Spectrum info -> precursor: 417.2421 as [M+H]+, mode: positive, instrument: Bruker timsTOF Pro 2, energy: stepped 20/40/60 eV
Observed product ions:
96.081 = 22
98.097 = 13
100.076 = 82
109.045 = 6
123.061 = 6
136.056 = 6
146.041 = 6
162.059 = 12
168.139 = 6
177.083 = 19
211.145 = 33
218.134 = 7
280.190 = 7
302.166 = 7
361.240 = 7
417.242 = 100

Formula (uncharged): C21H29FN6O2
Tentative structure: n1nnn(C(Cc2ccc(F)cc2)C(=O)N2CCC(CN3CCOCC3)CC2)c1C
